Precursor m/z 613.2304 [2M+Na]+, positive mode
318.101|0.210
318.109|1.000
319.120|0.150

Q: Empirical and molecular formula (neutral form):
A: C18H17NO3
Q: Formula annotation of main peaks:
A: 318.109 C18H17NNaO3+
Q: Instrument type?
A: Bruker timsTOF Pro 2
Q: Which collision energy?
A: 20 eV
Q: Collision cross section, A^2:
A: 240.1
